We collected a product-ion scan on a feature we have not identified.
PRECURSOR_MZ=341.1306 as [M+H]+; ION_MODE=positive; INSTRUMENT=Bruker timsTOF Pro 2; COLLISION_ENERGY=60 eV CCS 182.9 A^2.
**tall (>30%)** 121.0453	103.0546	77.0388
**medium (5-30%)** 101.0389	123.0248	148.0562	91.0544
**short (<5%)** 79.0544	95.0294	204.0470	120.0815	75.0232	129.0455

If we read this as [M+H]+, the neutral should be 341.1306 - 1.0073 = 340.1233 Da.
Accurate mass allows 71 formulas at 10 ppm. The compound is C19H17FN2O3 (+2.9 ppm, 12 rings plus double bonds).
Subformula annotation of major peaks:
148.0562 C9H7FN+, loss of C10H11NO3
103.0546 C8H7+, loss of C11H11FN2O3
101.0389 C8H5+, loss of C11H13FN2O3
91.0544 C7H7+, loss of C12H11FN2O3; benzyl/tropylium
77.0388 C6H5+, loss of C13H13FN2O3; phenyl
Compound: O=C(Cc1coc(-c2ccc(F)cc2)n1)NC(CO)c1ccccc1; Formula: C19H17FN2O3
